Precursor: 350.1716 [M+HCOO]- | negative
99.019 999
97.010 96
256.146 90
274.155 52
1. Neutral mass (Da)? 305.1739
2. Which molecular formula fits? C16H23N3O3
3. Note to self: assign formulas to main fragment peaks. 274.155 C15H20N3O2-, 256.146 C15H18N3O-, 99.019 C3H3N2O2-
4. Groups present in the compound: amide, alcohol, urea, benzene ring, piperidine
5. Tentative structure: CC1(c2ccccc2)CCN(C(=O)C(CO)NC(N)=O)CC1
6. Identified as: [3-hydroxy-1-(4-methyl-4-phenylpiperidin-1-yl)-1-oxopropan-2-yl]urea
7. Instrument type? Bruker timsTOF Pro 2
8. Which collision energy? 40 eV
9. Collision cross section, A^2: 195.1
